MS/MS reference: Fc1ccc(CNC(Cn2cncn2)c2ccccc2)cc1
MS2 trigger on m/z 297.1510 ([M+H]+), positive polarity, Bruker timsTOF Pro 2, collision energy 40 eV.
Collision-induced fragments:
S [above 30% of base peak]: 109.0451
M [5-30%]: 91.0545 / 103.0545 / 118.0652 / 172.0872
W [below 5%]: 83.0293 / 120.0807 / 145.0761
